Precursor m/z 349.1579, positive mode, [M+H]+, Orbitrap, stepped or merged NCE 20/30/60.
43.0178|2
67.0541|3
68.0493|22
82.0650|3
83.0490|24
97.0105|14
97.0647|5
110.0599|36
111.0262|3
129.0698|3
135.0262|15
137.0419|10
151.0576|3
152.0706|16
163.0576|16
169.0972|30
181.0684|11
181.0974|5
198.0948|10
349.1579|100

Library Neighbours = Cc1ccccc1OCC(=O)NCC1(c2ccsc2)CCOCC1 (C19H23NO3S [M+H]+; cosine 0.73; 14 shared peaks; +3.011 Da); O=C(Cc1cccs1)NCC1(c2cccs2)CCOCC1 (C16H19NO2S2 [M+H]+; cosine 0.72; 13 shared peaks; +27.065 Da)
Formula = C18H24N2O3S
Fragments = 169.0972 C8H13N2O2+, 163.0576 C10H11S+, 110.0599 C6H8NO+, 83.0490 C5H7O+, 68.0493 C4H6N+
Groups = amide, thiophene
Smiles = Cc1noc(C)c1CCC(=O)NCC1(c2ccsc2)CCOCC1
